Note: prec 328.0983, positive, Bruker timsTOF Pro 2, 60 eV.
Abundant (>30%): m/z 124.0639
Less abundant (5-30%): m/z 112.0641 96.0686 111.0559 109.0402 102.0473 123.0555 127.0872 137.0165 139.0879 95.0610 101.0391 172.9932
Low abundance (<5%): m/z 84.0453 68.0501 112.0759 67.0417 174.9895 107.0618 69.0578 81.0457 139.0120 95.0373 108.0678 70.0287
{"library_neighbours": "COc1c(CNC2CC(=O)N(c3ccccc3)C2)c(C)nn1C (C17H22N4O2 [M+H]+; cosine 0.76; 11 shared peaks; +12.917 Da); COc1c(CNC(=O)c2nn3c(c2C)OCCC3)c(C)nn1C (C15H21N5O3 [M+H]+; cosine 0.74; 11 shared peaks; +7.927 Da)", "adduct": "[M+H]+", "neutral_mass": "327.0905", "formula": "C15H19Cl2N3O", "smiles": "c1(C)nn(C)c(OC)c1CNC(C)c1ccc(Cl)c(Cl)c1", "name": "[1-(3,4-dichlorophenyl)ethyl][(5-methoxy-1,3-dimethyl-1H-pyrazol-4-yl)methyl]amine"}
